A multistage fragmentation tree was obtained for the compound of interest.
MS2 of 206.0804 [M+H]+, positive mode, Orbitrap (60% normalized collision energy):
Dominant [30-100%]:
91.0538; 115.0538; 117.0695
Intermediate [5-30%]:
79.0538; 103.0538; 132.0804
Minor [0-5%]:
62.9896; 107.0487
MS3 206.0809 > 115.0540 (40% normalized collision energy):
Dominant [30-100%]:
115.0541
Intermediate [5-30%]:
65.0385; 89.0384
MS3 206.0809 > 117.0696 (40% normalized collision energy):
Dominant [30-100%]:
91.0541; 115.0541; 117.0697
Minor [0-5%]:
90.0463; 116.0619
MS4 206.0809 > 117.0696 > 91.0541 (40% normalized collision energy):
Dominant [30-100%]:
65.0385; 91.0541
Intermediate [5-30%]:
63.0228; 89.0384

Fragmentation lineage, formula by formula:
C11H12NO3+ -(C2H5NO3)-> C9H7+
C11H12NO3+ -(C2H3NO3)-> C9H9+ -(C2H2)-> C7H7+
- Molecular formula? C11H11NO3
- Structural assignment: O=C1CC(C(=O)O)(c2ccccc2)CN1
